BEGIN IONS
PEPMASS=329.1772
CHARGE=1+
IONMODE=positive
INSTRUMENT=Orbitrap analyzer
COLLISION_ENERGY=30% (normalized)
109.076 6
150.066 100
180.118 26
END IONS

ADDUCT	[M+H]+
CANDIDATE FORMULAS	C18H21FN4O (0.0 ppm), C10H25FN6O3S (+1.9 ppm), C10H28N6O2S2 (-4.9 ppm); 19 CHNOPSFCl formulas within 5 ppm
FORMULA	C18H21FN4O
PRECURSOR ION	C18H22FN4O+
FRAGMENTS	180.118 C11H15FN+; 150.066 C7H8N3O+; 109.076 C6H9N2+
SMILES	CCc1ncc(NC(=O)N2CCC(Cc3ccc(F)cc3)C2)cn1
